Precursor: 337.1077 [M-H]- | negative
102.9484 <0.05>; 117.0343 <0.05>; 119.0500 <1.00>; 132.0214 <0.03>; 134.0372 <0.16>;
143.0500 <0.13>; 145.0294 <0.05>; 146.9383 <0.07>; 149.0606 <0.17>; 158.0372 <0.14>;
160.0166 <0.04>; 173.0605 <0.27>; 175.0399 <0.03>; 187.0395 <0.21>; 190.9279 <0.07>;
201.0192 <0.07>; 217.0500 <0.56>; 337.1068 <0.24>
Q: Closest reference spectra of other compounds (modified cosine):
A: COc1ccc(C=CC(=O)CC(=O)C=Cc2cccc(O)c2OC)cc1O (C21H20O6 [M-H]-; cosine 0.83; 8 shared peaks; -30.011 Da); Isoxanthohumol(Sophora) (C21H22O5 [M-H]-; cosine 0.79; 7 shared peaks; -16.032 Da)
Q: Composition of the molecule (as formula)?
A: C20H18O5
Q: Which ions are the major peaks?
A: 217.0500 C12H9O4-; 187.0395 C11H7O3-; 173.0605 C11H9O2-; 149.0606 C9H9O2-; 119.0500 C8H7O-
Q: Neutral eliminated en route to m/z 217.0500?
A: C8H8O
Q: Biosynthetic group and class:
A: Shikimates and Phenylpropanoids / Diarylheptanoids / Linear diarylheptanoids
Q: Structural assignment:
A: COc1cc(C=CC(=O)CC(=O)C=Cc2ccc(O)cc2)ccc1O
Q: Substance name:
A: Demethoxycurcumin
Q: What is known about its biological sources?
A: Curcuma longa, Etlingera elatior, Curcuma xanthorrhiza and 9 more
Q: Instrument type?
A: Orbitrap ID-X
Q: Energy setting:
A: stepped or merged NCE 15/20/60
